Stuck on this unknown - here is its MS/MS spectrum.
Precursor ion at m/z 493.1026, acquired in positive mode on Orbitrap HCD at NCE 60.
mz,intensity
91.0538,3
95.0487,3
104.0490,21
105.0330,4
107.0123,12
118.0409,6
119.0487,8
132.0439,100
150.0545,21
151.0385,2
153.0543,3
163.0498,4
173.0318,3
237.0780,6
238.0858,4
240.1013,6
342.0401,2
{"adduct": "[M+H]+", "formula": "C23H19F3N2O5S", "smiles": "O=C(Nc1ccc2c(c1)OCCO2)c1ccc(CNS(=O)(=O)c2cccc(C(F)(F)F)c2)cc1"}
